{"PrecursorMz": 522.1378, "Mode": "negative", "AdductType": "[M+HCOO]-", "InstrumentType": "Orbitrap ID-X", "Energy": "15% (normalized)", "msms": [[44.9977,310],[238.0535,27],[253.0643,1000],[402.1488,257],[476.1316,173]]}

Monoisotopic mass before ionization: 477.1392. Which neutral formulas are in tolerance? C22H24F5NO3S (-0.2 ppm), C22H27N3O5S2 (+0.8 ppm), C18H27ClF3NO8 (+3.9 ppm), C12H25F6N7O2S2 (-4.1 ppm); 158 CHNOPSFCl formulas within 5 ppm. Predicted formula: C22H27N3O5S2. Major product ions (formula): 476.1316 C22H26N3O5S2-, 253.0643 C11H13N2O3S-. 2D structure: CCCCN1C(SCC(=O)NCc2cccc(OC)c2OC)=NS(=O)(=O)c2ccccc21.
